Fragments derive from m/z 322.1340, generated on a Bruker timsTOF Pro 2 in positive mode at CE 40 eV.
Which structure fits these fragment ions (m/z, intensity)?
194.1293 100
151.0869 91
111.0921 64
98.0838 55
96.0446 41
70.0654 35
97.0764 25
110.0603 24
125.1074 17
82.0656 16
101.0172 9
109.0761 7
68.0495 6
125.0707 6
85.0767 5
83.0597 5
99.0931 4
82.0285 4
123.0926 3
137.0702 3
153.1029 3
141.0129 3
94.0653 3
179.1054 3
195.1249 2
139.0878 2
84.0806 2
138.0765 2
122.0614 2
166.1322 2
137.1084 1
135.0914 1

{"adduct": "[M+H]+", "formula": "C14H19N5O2S", "smiles": "Cc1cc(CN2CCN(CC(=O)Nc3nccs3)CC2)on1"}
